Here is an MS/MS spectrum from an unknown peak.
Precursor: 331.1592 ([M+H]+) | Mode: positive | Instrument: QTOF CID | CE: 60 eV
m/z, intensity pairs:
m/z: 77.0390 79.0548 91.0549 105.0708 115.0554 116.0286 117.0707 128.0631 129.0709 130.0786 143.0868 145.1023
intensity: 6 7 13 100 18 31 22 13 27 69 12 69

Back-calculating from [M+H]+, 331.1592 - 1.0073 yields a neutral mass of 330.1519 Da.
45 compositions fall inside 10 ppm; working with C17H22N4OS (+1.5 ppm; RDBE 9).
The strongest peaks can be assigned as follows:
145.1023 C11H13+, loss of C6H10N4OS
130.0786 C10H10+, loss of C7H13N4OS
129.0709 C10H9+, loss of C7H14N4OS
117.0707 C9H9+, loss of C8H14N4OS
116.0286 C3H6N3S+, loss of C14H17NO
115.0554 C9H7+, loss of C8H16N4OS
105.0708 C8H9+, loss of C9H14N4OS
These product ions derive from O=C(CCSc1nnc(C)[nH]1)NC1c2cc(C)ccc2CC1C, molecular formula C17H22N4OS.
